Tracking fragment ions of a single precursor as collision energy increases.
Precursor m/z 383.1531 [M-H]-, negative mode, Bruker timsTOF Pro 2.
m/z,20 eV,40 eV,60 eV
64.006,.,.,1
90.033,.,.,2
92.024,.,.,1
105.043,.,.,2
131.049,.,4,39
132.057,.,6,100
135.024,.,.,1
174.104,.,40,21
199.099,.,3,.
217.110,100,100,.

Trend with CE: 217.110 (C11H13N4O-) dominant early, 132.057 (C7H6N3-) dominant late.
- Interpreted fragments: 217.110 C11H13N4O-; 174.104 C10H12N3-; 132.057 C7H6N3-; 131.049 C9H7O-
- Suggest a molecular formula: C20H21FN4O3
- Structure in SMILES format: c1cc(F)ccc1C(CNC(=O)c1cc2cnn(C(C)C)c2nc1C)C(=O)O
